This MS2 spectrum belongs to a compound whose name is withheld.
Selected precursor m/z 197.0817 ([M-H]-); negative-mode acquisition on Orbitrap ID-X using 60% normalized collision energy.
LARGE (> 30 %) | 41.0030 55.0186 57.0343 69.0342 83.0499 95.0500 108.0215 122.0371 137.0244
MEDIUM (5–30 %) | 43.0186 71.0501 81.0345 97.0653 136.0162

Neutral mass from [M-H]-: 197.0817 + 1.0073 = 198.0890 Da.
Searched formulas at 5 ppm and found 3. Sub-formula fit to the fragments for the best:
C8H16F2OS -0.1 ppm, 73%
C10H14O4 -1.2 ppm, 100%
C5H15ClN4O2 +3.1 ppm, 44%
m/z 108.0215 unexplained by C8H16F2OS; explained by C10H14O4 as C6H4O2-.
Fragments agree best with C10H14O4, which has 4 rings plus double bonds and a -1.2 ppm error.
Diagnostic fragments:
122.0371 C7H6O2-, loss of C3H7O2
108.0215 C6H4O2-, loss of C4H9O2
95.0500 C6H7O-, loss of C4H6O3
83.0499 C5H7O-, loss of C5H6O3
69.0342 C4H5O-, loss of C6H8O3
57.0343 C3H5O-, loss of C7H8O3
55.0186 C3H3O-, loss of C7H10O3
Structural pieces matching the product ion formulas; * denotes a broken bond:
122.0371 *CCCC1=C(*)C(=O)OC1
108.0215 *CCC1=C(*)C(=O)OC1
83.0499 *CCCCC(*)=O
69.0342 *CCCC(*)=O
Identify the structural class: Lipids and lipid-like molecules > Fatty Acyls > Fatty acids and conjugates
Candidate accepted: CC1=C(CCCCC(=O)O)COC1=O, C10H14O4.
Some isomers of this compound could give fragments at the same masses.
